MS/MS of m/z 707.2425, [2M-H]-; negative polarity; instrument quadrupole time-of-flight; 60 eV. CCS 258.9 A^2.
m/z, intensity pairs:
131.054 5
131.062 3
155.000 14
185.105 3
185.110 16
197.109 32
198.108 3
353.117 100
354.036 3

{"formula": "C19H19ClN4O", "fragments": "353.117 C19H18ClN4O-; 197.109 C13H13N2-; 155.000 C6H4ClN2O-; 131.062 C8H7N2-", "smiles": "O=C(c1ccc(Cl)cn1)N1CCC(Cc2nc3ccccc3[nH]2)CC1", "name": "2-{[1-(5-chloropyridine-2-carbonyl)piperidin-4-yl]methyl}-1H-1,3-benzodiazole"}
